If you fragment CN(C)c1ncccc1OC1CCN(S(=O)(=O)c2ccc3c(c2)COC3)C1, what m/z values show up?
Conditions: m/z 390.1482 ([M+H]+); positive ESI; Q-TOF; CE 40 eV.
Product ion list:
[139.087, 100] (C7H11N2O+);
[124.063, 19] (C6H8N2O+);
[119.050, 14] (C8H7O+);
[183.011, 9] (C8H7O3S+);
[390.149, 7] (C19H24N3O4S+);
[109.053, 5] (C6H7NO+);
[91.055, 5] (C7H7+);
[137.069, 4] (C7H9N2O+);
[147.056, 4] (C8H7N2O+);
[96.045, 3] (C5H6NO+);
[138.078, 2] (C7H10N2O+);
[252.070, 2] (C12H14NO3S+)
CCS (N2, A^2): 190.7
